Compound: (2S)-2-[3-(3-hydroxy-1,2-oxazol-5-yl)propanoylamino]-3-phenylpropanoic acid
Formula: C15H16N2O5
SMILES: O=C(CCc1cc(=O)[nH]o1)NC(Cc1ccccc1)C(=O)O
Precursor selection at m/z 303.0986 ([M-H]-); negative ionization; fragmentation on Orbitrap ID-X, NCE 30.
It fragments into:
41.9979  370; 58.0291  21; 72.0083  24; 95.0129  21
98.0238  85; 112.0395  78; 118.0653  20; 128.0343  20
138.0185  82; 147.0439  178; 164.0703  999; 303.0967  43
